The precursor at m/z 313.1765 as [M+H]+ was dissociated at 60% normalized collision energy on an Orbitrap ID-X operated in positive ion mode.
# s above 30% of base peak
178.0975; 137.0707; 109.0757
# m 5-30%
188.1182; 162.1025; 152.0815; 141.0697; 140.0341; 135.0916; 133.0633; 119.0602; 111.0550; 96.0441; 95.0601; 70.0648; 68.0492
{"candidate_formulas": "C14H30FO2PS (+1.3 ppm), C16H20N6O (-2.0 ppm), C13H29O6P (-3.0 ppm), C18H29ClS (+4.4 ppm); 16 CHNOPSFCl formulas within 5 ppm", "formula": "C16H20N6O", "smiles": "COc1cc(N2CCN(c3ccnc(C4CC4)n3)CC2)ncn1"}
